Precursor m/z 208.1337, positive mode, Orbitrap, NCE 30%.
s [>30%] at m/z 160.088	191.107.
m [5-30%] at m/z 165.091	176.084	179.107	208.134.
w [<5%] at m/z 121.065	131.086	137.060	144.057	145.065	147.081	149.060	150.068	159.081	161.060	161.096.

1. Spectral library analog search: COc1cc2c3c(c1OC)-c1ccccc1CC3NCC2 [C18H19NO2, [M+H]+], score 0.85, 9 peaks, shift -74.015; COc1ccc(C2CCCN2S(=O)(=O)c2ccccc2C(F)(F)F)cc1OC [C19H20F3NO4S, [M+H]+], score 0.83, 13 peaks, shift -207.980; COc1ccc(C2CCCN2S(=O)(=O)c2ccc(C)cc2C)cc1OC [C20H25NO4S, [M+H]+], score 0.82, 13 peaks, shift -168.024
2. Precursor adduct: [M+H]+
3. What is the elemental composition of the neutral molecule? C12H17NO2
4. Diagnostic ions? 121.065 = methoxybenzyl
5. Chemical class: Organoheterocyclic compounds > Tetrahydroisoquinolines
6. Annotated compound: Salsolidine
7. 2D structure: COc1cc2c(cc1OC)C(C)NCC2
8. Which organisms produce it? Alhagi maurorum
